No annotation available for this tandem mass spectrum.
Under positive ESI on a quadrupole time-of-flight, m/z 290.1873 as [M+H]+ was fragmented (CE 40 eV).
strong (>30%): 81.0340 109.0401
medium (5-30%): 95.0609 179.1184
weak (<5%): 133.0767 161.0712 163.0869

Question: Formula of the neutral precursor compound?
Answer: C16H23N3O2
Question: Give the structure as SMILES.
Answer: CCC(CC)n1nc(C(=O)N(C)Cc2ccoc2)cc1C
